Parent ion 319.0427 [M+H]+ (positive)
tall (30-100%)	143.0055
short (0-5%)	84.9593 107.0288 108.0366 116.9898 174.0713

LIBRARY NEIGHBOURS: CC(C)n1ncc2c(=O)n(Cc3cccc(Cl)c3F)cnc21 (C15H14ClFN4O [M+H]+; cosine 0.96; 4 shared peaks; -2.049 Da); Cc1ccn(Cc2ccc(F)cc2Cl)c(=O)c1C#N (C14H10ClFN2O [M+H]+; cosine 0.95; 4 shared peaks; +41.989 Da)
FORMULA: C11H12ClFN4O2S
GROUPS: sulfonamide, benzene ring, aryl fluoride, aryl chloride
SMILES: NS(=O)(=O)CCc1cn(Cc2ccc(F)c(Cl)c2)nn1
NAME: 2-{1-[(3-chloro-4-fluorophenyl)methyl]-1H-1,2,3-triazol-4-yl}ethane-1-sulfonamide
INSTRUMENT: Orbitrap ID-X
COLLISION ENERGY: NCE 60%
